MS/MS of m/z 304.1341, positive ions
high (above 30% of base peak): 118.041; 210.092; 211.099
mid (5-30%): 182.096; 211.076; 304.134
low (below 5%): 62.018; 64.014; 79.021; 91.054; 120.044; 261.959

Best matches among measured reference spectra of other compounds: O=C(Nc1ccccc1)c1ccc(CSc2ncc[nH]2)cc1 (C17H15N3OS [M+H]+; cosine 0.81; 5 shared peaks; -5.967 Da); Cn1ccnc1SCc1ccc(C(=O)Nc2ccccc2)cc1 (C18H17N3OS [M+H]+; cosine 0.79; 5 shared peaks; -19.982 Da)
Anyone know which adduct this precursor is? [M+H]+
What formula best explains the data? C20H17NO2
Product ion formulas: 211.099 C14H13NO+; 210.092 C14H12NO+; 118.041 C8H6O+
Any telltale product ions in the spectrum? 91.054 = benzyl/tropylium
What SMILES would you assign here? O=C(Nc1ccccc1)c1ccc(COc2ccccc2)cc1
MS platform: Orbitrap ID-X
Energy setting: NCE 30%
